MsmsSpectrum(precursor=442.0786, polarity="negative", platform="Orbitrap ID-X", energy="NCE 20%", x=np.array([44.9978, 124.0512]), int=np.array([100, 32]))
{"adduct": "[M+HCOO]-", "formula": "C18H15ClF3N3O2", "smiles": "CC(O)(Cn1cncn1)c1ccc(Oc2ccc(Cl)cc2)cc1C(F)(F)F", "name": "Mefentrifluconazole"}
